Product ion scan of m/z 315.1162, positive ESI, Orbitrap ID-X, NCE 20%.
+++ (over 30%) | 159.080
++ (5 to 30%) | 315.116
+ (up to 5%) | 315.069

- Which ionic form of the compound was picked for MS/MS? [M+H]+
- Chemical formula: C17H18N2O2S
- Assigned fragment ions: 159.080 C11H11O+
- What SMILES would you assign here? CC(=O)c1sc(NC(=O)c2ccc3c(c2)CCCC3)nc1C
